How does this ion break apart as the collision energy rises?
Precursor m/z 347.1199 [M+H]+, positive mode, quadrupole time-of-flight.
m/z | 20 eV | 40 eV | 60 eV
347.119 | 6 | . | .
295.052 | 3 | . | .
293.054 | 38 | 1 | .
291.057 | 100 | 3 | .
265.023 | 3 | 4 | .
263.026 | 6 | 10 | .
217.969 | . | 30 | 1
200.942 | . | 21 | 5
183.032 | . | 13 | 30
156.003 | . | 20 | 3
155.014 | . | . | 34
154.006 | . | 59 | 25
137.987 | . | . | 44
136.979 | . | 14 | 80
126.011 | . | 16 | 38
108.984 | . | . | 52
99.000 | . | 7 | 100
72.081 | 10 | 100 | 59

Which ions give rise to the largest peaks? 291.057 C11H16ClN2O3S+; 217.969 C7H5ClNO3S+; 200.942 C7H2ClO3S+; 154.006 C7H5ClNO+; 137.987 C7H3ClO+; 136.979 C7H2ClO+; 126.011 C6H5ClN+; 108.984 C6H2Cl+. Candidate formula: C15H23ClN2O3S. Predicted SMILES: CCN(CC)S(=O)(=O)c1cc(C(=O)NC(C)(C)C)ccc1Cl.
